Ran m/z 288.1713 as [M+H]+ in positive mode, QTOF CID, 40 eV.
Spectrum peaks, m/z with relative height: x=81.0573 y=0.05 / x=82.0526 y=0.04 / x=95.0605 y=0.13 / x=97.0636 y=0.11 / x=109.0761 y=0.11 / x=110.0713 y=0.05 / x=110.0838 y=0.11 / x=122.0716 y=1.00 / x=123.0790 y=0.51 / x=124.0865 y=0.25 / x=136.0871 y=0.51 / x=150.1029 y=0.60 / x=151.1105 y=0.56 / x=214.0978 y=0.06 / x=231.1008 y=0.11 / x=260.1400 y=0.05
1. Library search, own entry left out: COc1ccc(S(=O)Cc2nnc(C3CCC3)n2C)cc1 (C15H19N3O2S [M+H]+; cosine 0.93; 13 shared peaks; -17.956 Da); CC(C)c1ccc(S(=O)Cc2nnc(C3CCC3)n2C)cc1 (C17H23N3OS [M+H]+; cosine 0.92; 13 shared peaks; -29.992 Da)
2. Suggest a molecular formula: C16H21N3O2
3. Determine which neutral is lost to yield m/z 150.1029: C8H10O2
4. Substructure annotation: benzene ring
5. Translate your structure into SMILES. CCOc1ccccc1OCc1nnc(C2CCC2)n1C
